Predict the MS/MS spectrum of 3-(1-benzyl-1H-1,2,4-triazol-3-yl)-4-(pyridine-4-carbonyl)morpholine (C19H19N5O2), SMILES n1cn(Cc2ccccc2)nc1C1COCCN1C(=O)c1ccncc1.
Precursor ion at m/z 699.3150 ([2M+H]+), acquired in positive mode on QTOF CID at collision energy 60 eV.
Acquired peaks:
major (above 30% of base peak): m/z 350.1619 [C19H20N5O2+]
moderate (5-30%): m/z 202.0974 [C11H12N3O+], 106.0291 [C6H4NO+], 243.1230 [C13H15N4O+], 149.0697 [C8H9N2O+]
Ion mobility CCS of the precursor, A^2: 265.9
